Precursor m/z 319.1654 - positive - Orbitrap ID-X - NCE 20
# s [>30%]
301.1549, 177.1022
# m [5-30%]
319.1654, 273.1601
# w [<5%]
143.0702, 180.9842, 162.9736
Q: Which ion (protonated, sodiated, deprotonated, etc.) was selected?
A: [M+H]+
Q: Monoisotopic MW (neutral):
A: 318.1580
Q: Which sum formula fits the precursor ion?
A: C17H23N2O4+
Q: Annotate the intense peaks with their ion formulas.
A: 301.1549 C17H21N2O3+; 273.1601 C16H21N2O2+; 177.1022 C10H13N2O+; 143.0702 C7H11O3+
Q: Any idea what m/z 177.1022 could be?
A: C10H13N2O+
Q: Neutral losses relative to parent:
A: H2O (water) to 301.1549, CH2O2 (formic acid (or H2O + CO)) to 273.1601
Q: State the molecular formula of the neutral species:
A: C17H22N2O4
Q: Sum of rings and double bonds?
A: 8
Q: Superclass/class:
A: Indoles and derivatives
Q: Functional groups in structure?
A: carboxylic acid; amide; benzene ring
Q: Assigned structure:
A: C(C)(C)(CC(=O)O)CC(=O)Nc1ccc2c(c1)CCN2C(C)=O
Q: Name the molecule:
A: 5-[(1-acetyl-2,3-dihydro-1H-indol-5-yl)amino]-3,3-dimethyl-5-oxopentanoic acid
